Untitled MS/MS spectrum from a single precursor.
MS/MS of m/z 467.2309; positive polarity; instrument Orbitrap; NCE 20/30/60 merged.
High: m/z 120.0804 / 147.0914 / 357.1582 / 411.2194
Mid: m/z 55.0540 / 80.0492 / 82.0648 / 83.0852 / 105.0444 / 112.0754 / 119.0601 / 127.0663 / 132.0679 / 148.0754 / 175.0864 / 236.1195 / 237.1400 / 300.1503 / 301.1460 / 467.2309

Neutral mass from [M+H]+: 467.2309 - 1.0073 = 466.2236 Da.
Accurate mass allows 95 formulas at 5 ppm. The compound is C23H27FN8O2 (-1.0 ppm, 14 rings plus double bonds).
Peak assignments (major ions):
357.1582 C16H18FN8O+, loss of C7H10O
300.1503 C17H19FN3O+, loss of C6H9N5O
237.1400 C13H18FN2O+, loss of C10H10N6O
236.1195 C12H15FN3O+, loss of C11H13N5O
175.0864 C10H11N2O+, loss of C13H17FN6O
112.0754 C6H10NO+, loss of C17H18FN7O
83.0852 C6H11+, loss of C17H17FN8O2
82.0648 C5H8N+, loss of C18H20FN7O2
55.0540 C4H7+, loss of C19H21FN8O2
Give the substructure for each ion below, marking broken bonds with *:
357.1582 *Nc1cc(NC(=O)C2CCN(c3ccc4nnnn4n3)CC2)ccc1F
237.1400 *Nc1ccc(F)c(NC(=O)C2CCCCC2)c1
236.1195 *Nc1cc(NC(=O)C2CCN(*)CC2)ccc1F
112.0754 *C(=O)C1CCN(*)CC1
This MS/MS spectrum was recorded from O=C(Nc1ccc(F)c(NC(=O)C2CCCCC2)c1)C1CCN(c2ccc3nnnn3n2)CC1, which has the formula C23H27FN8O2.
